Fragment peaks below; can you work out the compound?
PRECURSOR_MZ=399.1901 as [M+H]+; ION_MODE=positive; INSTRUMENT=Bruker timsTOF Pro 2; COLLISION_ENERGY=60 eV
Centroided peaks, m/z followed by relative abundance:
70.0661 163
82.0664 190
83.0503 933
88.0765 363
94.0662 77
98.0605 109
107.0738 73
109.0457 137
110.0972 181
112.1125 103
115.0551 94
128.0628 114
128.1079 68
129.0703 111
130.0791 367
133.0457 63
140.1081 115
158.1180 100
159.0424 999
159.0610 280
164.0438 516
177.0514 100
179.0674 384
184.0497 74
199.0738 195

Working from [M+H]+: M = 399.1901 - 1.0073 = 398.1828 Da.
How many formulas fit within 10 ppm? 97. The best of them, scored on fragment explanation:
C15H23FN8O4 +0.5 ppm, 97%
C20H25F3N2O3 +2.8 ppm, 100%
C20H28F2N2O2S -2.8 ppm, 100%
C18H22N8O3 +3.4 ppm, 92%
Result: C20H25F3N2O3 (+2.8 ppm, RDBE 8). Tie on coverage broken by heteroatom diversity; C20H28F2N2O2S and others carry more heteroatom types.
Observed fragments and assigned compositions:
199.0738 C11H10F3+, loss of C9H16N2O3
159.0610 C11H8F+, loss of C9H18F2N2O3
159.0424 C8H6F3+, loss of C12H20N2O3
140.1081 C8H14NO+, loss of C12H12F3NO2
110.0972 C7H12N+, loss of C13H14F3NO3
88.0765 C4H10NO+, loss of C16H16F3NO2
83.0503 C5H7O+, loss of C15H19F3N2O2
82.0664 C5H8N+, loss of C15H18F3NO3
70.0661 C4H8N+, loss of C16H18F3NO3
Suggested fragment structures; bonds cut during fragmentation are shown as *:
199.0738 *C1CC(c2cccc(C(F)(F)F)c2)C1
159.0424 *C(*)c1cccc(C(F)(F)F)c1
83.0503 *CC1(*)CCOC1
70.0661 *NC1CC(*)C1
Compound: 7-methyl-N-[(1r,3r)-3-[3-(trifluoromethyl)phenyl]cyclobutyl]-2,6-dioxa-9-azaspiro[4.5]decane-9-carboxamide. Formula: C20H25F3N2O3. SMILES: C1CC2(CO1)CN(C(=O)NC1CC(c3cccc(C(F)(F)F)c3)C1)CC(C)O2.
